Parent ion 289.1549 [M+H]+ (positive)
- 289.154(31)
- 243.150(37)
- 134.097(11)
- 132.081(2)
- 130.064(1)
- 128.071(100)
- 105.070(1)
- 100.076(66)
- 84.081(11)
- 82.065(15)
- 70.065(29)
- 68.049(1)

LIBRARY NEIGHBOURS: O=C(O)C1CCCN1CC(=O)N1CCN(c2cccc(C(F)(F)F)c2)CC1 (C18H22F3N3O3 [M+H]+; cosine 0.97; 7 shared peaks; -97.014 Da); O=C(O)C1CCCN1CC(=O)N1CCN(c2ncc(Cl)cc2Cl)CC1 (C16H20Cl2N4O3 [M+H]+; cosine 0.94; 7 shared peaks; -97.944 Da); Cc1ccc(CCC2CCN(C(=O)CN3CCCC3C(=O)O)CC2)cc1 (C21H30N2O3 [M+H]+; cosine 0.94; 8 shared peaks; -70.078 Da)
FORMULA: C16H20N2O3
SMILES: O=C(O)C1CCCN1CC(=O)N1CCc2ccccc2C1
INSTRUMENT: Bruker timsTOF Pro 2
COLLISION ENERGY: stepped 20/40/60 eV
CCS: 170.8
